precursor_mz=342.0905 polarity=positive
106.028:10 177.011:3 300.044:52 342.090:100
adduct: [M+H]+
formula: C17H15N3O3S
fragments: 300.044 C14H10N3O3S+; 177.011 C8H5N2OS+; 106.028 C6H4NO+
smiles: CC(C)OC(=O)c1ccc2nc(NC(=O)c3cccnc3)sc2c1
instrument: Orbitrap ID-X
collision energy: 20% (normalized)
